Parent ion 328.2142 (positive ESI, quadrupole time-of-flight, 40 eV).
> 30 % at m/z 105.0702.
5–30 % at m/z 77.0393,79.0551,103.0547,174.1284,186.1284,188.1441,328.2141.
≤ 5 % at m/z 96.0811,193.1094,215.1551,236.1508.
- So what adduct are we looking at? [M+H]+
- What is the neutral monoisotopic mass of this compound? 327.2059
- What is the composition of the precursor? C18H26N5O+
- Peak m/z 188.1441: C13H18N+
- Formula: C18H25N5O
- Functional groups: amide; tertiary amine; benzene ring; pyrrolidine
- Report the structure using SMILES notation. CC(C(=O)NCC1CCN(CCc2ccccc2)C1)n1cncn1
